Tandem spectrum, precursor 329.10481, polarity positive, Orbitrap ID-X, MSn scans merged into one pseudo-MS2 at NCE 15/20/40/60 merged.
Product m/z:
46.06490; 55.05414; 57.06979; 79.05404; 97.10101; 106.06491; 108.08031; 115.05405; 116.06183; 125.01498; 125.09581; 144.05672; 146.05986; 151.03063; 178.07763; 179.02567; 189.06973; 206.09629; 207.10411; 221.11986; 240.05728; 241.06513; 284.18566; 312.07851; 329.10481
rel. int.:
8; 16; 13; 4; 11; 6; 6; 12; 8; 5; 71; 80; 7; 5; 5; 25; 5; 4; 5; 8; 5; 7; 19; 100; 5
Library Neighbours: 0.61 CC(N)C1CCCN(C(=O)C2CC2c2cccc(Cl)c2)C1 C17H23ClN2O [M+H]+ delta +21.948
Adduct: [M+H]+
Formula: C18H17ClN2O2
Neutral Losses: H3N (ammonia) to 312.07851
Smiles: Clc1ccc(C2CC2C(=O)Nc2ccc(C)c(C(N)=O)c2)cc1
